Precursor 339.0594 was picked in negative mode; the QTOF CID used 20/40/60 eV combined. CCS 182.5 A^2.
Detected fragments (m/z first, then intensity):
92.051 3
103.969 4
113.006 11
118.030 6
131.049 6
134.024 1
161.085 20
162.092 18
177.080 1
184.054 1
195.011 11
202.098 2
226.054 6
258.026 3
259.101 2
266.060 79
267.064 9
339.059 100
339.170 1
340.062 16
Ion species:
[M-H]-
Formula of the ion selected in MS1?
C13H15N4O3S2-
Fragmentation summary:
226.054 C10H12NO3S-; 195.011 C9H7O3S-; 162.092 C10H12NO-; 131.049 C9H7O-; 118.030 C7H4NO-; 113.006 C5H5OS-
Which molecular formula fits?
C13H16N4O3S2
Any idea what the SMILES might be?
Cc1nnc(NS(=O)(=O)c2ccc(NC(=O)C(C)C)cc2)s1
